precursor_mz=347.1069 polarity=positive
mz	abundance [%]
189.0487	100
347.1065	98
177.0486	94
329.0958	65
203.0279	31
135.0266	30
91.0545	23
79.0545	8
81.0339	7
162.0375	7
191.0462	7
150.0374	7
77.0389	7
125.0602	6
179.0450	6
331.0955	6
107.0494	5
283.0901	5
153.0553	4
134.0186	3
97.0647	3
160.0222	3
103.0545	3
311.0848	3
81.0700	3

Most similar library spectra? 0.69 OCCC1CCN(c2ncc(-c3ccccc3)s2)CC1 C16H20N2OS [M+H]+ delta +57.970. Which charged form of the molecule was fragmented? [M+H]+. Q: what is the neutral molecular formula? C17H18N2O4S. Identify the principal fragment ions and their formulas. 329.0958 C17H17N2O3S+; 189.0487 C10H9N2S+; 177.0486 C9H9N2S+. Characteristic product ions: 77.0389 = phenyl. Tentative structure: O=C(O)CCC1CC(C(=O)Nc2nc(-c3ccccc3)cs2)CO1. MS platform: Bruker timsTOF Pro 2. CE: 20/40/60 eV combined. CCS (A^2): 178.3.
